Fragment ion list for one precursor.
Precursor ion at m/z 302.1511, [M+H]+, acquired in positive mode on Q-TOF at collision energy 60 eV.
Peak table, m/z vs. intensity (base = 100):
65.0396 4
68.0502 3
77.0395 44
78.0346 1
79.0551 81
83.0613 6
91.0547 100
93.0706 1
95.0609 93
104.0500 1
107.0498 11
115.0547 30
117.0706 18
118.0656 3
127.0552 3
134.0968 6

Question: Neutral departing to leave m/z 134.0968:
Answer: C7H8N2O3
Question: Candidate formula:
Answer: C16H19N3O3
Question: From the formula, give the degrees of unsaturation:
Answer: 9
Question: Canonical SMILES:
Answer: O=C(O)C(CC)(NC(=O)Cn1cc(C)cn1)c1ccccc1
